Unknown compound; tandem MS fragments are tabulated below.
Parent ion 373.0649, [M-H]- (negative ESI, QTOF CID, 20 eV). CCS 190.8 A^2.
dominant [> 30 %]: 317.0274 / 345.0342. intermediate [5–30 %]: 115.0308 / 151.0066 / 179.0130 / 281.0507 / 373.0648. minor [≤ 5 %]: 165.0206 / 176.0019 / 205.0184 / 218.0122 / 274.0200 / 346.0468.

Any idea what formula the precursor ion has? C16H14ClN6OS-
How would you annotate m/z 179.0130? C7H4ClN4-
Chemical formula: C16H15ClN6OS
How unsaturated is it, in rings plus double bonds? 12
Functional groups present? amide, benzene ring, thiazole, aryl chloride
Annotated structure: Cc1csc(C2(NC(=O)c3ccc(-n4cnnn4)cc3Cl)CCC2)n1
